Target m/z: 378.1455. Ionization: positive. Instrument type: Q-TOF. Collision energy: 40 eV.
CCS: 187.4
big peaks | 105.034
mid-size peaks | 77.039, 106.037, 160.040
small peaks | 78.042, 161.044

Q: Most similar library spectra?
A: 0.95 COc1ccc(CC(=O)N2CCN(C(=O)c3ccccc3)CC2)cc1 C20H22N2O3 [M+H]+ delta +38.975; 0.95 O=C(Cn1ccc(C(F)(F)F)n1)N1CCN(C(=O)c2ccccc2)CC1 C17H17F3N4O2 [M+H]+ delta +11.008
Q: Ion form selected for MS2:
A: [M+H]+
Q: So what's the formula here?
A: C21H19N3O4
Q: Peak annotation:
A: 160.040 C9H6NO2+, 105.034 C7H5O+, 77.039 C6H5+
Q: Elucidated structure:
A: c1cccc2c1C(=O)N(CC(=O)N1CCN(C(=O)c3ccccc3)CC1)C2=O
